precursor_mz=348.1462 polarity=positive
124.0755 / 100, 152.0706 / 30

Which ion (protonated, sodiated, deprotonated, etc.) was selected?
[M+H]+
Neutral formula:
C19H17N5O2
Identify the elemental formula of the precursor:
C19H18N5O2+
Structure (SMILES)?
Cc1cnc(-c2nc(-c3cccc(-n4c(C)c[nH]c4=O)c3)no2)c(C)c1
Instrument:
Orbitrap ID-X
Which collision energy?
30% (normalized)
